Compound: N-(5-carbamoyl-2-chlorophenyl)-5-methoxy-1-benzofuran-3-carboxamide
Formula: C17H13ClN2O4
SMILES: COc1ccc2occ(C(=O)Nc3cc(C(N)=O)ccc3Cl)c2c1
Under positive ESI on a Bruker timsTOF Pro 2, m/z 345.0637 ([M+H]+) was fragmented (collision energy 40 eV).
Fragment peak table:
107.0493:5 119.0521:8 134.0359:10 147.0444:16 160.0177:10 175.0399:100 236.0687:13 264.0591:6 264.0673:40 277.0382:8 292.0607:67 328.0380:5
